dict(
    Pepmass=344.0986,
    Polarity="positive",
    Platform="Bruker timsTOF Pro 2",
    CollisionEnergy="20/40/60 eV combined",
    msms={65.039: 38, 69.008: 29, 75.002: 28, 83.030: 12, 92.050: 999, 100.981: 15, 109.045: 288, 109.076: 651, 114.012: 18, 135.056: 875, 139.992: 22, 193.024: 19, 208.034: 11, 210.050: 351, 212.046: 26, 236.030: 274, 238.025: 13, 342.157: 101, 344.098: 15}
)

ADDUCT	[M+H]+
FORMULA	C16H14FN5OS
SMILES	O=C(NCc1ccccn1)Nc1nnc(Cc2ccc(F)cc2)s1
